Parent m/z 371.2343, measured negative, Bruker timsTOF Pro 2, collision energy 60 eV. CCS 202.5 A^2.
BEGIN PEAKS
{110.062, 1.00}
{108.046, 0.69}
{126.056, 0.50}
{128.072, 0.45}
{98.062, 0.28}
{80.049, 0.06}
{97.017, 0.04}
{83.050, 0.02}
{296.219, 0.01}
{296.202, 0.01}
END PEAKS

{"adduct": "[M-H]-", "formula": "C22H32N2O3", "groups": "amide, benzene ring", "smiles": "CC1(C)CCC(C)(C)c2cc(C(=O)NCC3(C(N)=O)CCOCC3)ccc21", "name": "4-{[(5,5,8,8-tetramethyl-5,6,7,8-tetrahydronaphthalen-2-yl)formamido]methyl}oxane-4-carboxamide"}
